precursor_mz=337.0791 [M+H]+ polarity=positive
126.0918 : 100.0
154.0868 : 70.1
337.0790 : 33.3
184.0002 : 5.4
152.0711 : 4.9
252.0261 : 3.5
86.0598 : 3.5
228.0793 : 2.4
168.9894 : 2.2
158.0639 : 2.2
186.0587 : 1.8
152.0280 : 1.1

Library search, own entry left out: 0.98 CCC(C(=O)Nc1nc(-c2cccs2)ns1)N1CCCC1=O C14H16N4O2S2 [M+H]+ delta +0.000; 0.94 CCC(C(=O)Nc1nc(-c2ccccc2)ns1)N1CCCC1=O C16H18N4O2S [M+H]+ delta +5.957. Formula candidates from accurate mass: C14H16N4O2S2 (+1.1 ppm), C12H15F3N4S2 (+8.3 ppm), C12H17ClF4O4 (-9.9 ppm); 111 CHNOPSFCl formulas within 10 ppm. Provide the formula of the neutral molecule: C14H16N4O2S2. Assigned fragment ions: 184.0002 C6H6N3S2+, 154.0868 C8H12NO2+, 126.0918 C7H12NO+. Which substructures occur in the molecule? amide, lactam, thiophene. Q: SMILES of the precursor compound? CCC(C(=O)Nc1nc(-c2ccsc2)ns1)N1CCCC1=O. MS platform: Bruker timsTOF Pro 2. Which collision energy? 20 eV. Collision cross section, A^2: 177.9.
